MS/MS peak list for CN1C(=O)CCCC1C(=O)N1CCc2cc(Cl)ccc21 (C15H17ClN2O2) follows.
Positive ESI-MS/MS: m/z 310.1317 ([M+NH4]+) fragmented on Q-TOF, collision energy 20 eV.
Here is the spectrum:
125.016,100 [C7H6Cl+] 153.047,77 158.093,21
Ion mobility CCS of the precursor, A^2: 240.3
